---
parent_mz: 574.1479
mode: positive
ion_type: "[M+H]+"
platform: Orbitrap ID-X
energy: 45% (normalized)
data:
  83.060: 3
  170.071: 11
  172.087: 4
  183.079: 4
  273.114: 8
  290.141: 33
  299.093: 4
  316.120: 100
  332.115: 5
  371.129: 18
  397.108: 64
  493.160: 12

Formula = C25H22F3N7O4S
Fragments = 493.160 C25H20F3N6O2+; 172.087 C10H10N3+; 170.071 C10H8N3+
Class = Organic nitrogen compounds > Organonitrogen compounds > Amines
Groups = aniline nitrogen, sulfonamide, urea, benzene ring, pyrimidine, trifluoromethyl
Smiles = c1cnc(Nc2cccc(S(N)(=O)=O)c2)nc1N(C)c1ccc(NC(=O)Nc2ccc(OC(F)(F)F)cc2)cc1
